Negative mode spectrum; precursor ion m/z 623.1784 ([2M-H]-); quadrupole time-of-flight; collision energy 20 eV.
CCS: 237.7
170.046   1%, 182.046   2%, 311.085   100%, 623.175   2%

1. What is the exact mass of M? 312.0922
2. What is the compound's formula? C14H14F2N2O4
3. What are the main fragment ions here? 311.085 C14H13F2N2O4-
4. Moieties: carboxylic acid; amide; lactam; benzene ring; aryl fluoride
5. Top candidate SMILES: CC(NC(=O)C1CC(=O)N(c2ccc(F)cc2F)C1)C(=O)O
